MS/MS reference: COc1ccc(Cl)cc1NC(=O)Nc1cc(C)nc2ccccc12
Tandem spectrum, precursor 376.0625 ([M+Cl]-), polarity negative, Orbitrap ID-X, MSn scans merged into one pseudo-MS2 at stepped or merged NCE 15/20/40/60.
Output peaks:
```
(157.077) 100
(340.084) 24
(117.046) 17
(140.999) 17
(156.022) 6
(65.014) 5
```
